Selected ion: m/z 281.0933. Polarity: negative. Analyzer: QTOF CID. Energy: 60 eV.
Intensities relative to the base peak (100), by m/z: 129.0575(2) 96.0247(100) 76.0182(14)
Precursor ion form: [M-H]-
What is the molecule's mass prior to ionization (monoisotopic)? 282.1016
Anyone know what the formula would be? C13H15FN2O4
Identify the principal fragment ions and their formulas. 96.0247 C5H3FN-; 76.0182 C5H2N-
Q: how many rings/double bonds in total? 7
Tentative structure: O=C(NCC1(C(=O)O)CCOCC1)c1cncc(F)c1
